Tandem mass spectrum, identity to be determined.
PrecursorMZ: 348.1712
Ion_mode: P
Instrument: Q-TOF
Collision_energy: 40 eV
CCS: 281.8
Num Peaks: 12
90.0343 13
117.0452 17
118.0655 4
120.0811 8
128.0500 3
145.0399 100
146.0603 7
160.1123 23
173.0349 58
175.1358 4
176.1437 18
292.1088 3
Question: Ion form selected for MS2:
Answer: [M+H]+
Question: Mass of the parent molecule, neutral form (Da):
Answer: 347.1634
Question: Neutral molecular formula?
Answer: C21H21N3O2
Question: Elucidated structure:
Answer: CC(C)(C)c1ccc2c(c1)CCN2C(=O)c1n[nH]c(=O)c2ccccc12
